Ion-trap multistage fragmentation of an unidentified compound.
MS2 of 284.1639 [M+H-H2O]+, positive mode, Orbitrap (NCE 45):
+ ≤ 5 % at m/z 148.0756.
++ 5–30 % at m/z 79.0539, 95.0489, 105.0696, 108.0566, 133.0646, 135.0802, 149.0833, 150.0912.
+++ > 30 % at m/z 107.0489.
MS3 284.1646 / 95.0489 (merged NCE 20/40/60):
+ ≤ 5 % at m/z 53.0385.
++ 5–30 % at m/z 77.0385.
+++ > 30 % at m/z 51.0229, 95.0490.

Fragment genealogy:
C18H22NO2+, minus C12H15NO gives C6H7O+
Formula	C18H23NO3
Smiles	CC(COc1ccccc1)NC(C)C(O)c1ccc(O)cc1
Name	isoxsuprine
